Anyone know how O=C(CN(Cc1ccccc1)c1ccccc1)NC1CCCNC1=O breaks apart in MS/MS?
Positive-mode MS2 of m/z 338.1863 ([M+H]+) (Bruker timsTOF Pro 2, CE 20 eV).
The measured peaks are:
Ion m/z|Height %
196.1127|100
115.0870|34
338.1870|11
91.0549|8
155.0820|2
